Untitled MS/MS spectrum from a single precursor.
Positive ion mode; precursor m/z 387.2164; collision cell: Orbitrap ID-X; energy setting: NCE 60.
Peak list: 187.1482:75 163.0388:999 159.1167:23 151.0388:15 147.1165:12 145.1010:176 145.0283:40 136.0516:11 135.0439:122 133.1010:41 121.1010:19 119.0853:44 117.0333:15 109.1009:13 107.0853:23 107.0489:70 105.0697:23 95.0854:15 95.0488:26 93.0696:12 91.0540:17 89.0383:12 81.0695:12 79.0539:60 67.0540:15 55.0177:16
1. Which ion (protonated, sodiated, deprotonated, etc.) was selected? [M+H-H2O]+
2. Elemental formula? C23H32O6
3. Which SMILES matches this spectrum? CC1CCC2C(C)(C)C(O)C(O)CC2(C)C12Cc1c(O)cc(CO)c(C=O)c1O2
4. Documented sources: Stachybotrys chartarum
